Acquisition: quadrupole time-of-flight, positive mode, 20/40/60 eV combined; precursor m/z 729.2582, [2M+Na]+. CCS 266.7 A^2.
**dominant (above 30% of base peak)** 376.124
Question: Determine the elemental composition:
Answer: C20H17F2N3O
Question: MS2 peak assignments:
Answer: 376.124 C20H17F2N3NaO+
